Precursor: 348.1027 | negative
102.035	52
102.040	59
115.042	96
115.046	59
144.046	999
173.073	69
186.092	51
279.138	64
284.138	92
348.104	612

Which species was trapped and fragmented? [M-H]-
Mass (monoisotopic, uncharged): 349.1096
Formula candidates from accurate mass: C16H19N3O4S (+1.0 ppm), C12H21ClN5O3P (+8.4 ppm), C11H17ClFN7O3 (+9.8 ppm), C13H15N7O5 (-10.0 ppm); 84 CHNOPSFCl formulas within 10 ppm
Formula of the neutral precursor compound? C16H19N3O4S
Fragment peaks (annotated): 144.046 C9H6NO-; 102.040 C4H8NS-
Compound: N-methyl-1-[2-(1,2-oxazol-5-yl)benzenesulfonyl]piperidine-2-carboxamide
Annotation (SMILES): CNC(=O)C1CCCCN1S(=O)(=O)c1ccccc1-c1ccno1
MS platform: Bruker timsTOF Pro 2
Collision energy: stepped 20/40/60 eV
CCS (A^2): 175.2
